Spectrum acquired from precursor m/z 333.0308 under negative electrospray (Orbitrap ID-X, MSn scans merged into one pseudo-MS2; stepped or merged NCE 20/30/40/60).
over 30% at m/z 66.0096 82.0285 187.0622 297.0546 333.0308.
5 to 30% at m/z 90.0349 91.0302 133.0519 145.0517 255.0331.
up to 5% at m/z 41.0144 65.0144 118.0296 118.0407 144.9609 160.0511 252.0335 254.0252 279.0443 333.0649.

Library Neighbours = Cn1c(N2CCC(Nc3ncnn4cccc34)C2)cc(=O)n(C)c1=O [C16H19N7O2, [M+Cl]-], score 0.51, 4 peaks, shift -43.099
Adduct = [M-H]-
Formula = C15H12Cl2N4O
Precursor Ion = C15H11Cl2N4O-
Fragments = 297.0546 C15H10ClN4O-; 187.0622 C9H7N4O-; 133.0519 C6H5N4-; 82.0285 C2H2N4-; 66.0096 C2N3-
Groups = ketone; benzene ring; aryl chloride
Smiles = O=C1CCCC2=C1C(c1ccc(Cl)cc1Cl)n1ncnc1N2
Name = 9-(2,4-dichlorophenyl)-5,6,7,9-tetrahydro[1,2,4]triazolo[5,1-b]quinazolin-8(4H)-one
